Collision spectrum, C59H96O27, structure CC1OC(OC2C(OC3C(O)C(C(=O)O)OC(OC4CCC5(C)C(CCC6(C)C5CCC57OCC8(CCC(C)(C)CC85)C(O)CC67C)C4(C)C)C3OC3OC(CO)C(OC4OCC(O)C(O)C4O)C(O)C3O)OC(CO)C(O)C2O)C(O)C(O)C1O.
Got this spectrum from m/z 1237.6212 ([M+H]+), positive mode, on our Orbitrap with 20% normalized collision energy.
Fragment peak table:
dominant: m/z 85.028 [C4H5O2+] / 111.044 [C6H7O2+] / 129.054 [C6H9O3+] / 141.018 [C6H5O4+] / 145.050 [C6H9O4+] / 147.065 [C6H11O4+] / 163.060 [C6H11O5+] / 273.098 [C12H17O7+] / 305.087 [C12H17O9+] / 309.118 [C12H21O9+] / 321.082 [C12H17O10+] / 339.093
intermediate: m/z 127.039 [C6H7O3+] / 279.107 [C11H19O8+] / 423.364 [C30H47O+] / 441.374 [C30H49O2+]
